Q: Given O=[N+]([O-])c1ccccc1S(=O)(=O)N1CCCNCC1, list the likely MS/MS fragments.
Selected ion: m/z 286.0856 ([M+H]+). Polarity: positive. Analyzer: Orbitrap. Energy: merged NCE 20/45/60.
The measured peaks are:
strong (>30%): 99.0914 [C5H11N2+] 286.0857 [C11H16N3O4S+]
medium (5-30%): 44.0493 [C2H6N+] 56.0492 [C3H6N+] 58.0649 [C3H8N+] 68.0492 [C4H6N+] 69.0570 [C4H7N+] 70.0648 [C4H8N+] 85.0757 [C4H9N2+] 185.9856 [C6H4NO4S+]
weak (<5%): 42.0337 [C2H4N+] 57.0571 [C3H7N+]
